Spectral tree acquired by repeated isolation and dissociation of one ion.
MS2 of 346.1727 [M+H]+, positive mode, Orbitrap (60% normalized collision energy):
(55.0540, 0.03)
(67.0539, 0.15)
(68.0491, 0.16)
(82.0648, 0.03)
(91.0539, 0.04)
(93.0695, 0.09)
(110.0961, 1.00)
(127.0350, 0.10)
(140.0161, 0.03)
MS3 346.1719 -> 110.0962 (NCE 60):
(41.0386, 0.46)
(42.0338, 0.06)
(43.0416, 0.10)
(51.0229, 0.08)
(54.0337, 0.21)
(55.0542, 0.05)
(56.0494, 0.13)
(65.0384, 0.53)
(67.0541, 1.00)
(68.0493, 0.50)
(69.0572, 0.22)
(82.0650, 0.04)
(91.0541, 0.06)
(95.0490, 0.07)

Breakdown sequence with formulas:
C19H22F2N3O+ -(C12H10F2N2O)-> C7H12N+
FORMULA	C19H21F2N3O
SMILES	Cc1cnn(C2CC3CCC(C2)N3C(=O)Cc2ccc(F)cc2F)c1
